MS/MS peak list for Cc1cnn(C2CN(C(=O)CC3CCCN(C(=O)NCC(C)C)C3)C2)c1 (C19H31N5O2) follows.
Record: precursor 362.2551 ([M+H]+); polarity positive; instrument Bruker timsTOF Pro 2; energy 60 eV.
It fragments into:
- high (> 30 %): 82.029, 83.060, 121.077, 126.092
- mid (5–30 %): 79.054, 80.050, 81.070, 83.049, 94.065, 95.060, 96.081, 108.081, 109.065, 109.078, 124.076, 138.102
CCS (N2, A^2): 196.5
